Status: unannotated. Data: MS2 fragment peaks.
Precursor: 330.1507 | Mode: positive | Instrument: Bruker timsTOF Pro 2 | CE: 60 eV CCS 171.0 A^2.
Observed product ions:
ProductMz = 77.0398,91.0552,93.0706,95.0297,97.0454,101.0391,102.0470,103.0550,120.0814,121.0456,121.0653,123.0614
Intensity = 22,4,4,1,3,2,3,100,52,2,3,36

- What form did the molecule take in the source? [M+H]+
- Formula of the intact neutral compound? C19H20FNO3
- Structure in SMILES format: COC(=O)C(Cc1ccccc1)NC(=O)C(C)c1cccc(F)c1
- Name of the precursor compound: methyl (2S)-2-[2-(3-fluorophenyl)propanamido]-3-phenylpropanoate
